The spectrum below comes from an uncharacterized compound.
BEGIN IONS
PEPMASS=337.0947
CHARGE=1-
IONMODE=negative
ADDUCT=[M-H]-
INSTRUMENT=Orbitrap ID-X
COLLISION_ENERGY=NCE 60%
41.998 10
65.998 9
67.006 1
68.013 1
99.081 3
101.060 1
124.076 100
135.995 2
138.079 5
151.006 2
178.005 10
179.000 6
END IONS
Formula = C16H19ClN2O4
Smiles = COC(=O)C1=NN(C(=O)c2cccc(Cl)c2)C(O)(C(C)(C)C)C1
